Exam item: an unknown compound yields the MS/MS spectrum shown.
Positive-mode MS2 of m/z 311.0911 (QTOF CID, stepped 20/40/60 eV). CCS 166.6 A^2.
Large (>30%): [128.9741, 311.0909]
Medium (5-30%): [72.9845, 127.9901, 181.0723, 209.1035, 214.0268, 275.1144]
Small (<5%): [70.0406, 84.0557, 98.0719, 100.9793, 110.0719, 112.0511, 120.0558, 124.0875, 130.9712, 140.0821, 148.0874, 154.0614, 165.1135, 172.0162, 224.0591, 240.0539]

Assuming [M+H]+, subtracting the adduct gives 311.0911 - 1.0073 = 310.0838 Da for the neutral.
Mass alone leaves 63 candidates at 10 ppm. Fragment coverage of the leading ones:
C9H16FN4O5P -1.3 ppm, 96%
C13H15ClN4O3 +1.8 ppm, 99%
C8H16Cl2N8O +4.6 ppm, 97%
In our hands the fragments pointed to C13H15ClN4O3: +1.8 ppm, RDBE 8.
Reading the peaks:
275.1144 C13H15N4O3+, loss of hydrogen chloride (ClH)
214.0268 C9H9ClNO3+, loss of C4H7N3
209.1035 C9H13N4O2+, loss of C4H3ClO
181.0723 C7H9N4O2+, loss of C6H7ClO
140.0821 C6H10N3O+, loss of C7H6ClNO2
128.9741 C5H2ClO2+, loss of C8H14N4O
127.9901 C5H3ClNO+, loss of C8H13N3O2
98.0719 C4H8N3+, loss of C9H8ClNO3
72.9845 C3H2Cl+, loss of C10H14N4O3
These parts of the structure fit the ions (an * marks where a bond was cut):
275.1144 *c1ccc(C(=O)N2CCOC(c3nncn3CC)C2)o1
214.0268 *C1CN(C(=O)c2ccc(Cl)o2)CCO1
209.1035 *C(=O)N1CCOC(c2nncn2CC)C1
181.0723 *C(=O)N1CCOC(c2nncn2*)C1
Structure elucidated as CCn1cnnc1C1CN(C(=O)c2ccc(Cl)o2)CCO1; its formula is C13H15ClN4O3.
